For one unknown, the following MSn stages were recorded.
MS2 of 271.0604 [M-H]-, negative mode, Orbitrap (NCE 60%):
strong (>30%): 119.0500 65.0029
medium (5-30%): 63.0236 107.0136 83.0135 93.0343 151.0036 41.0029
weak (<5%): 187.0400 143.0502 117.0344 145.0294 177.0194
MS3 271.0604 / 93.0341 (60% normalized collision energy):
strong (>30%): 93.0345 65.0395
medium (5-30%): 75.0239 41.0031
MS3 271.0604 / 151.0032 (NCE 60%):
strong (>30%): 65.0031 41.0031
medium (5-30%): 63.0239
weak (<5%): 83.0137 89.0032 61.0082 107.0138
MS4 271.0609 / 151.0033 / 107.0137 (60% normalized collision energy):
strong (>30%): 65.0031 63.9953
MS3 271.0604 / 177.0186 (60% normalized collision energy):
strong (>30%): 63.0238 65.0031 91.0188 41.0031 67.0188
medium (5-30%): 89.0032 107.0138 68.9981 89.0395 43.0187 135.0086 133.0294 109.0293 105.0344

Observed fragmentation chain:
C15H11O5-, minus C9H6O4 gives C6H5O-
C15H11O5-, minus C8H8O gives C7H3O4-, minus CO2 gives C6H3O2-
C15H11O5-, minus C6H6O gives C9H5O4-
FORMULA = C15H12O5
CLASS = Flavans
NP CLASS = Shikimates and Phenylpropanoids; Flavonoids; Flavanones
NAME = naringenin
SMILES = O=C1CC(c2ccc(O)cc2)Oc2cc(O)cc(O)c21
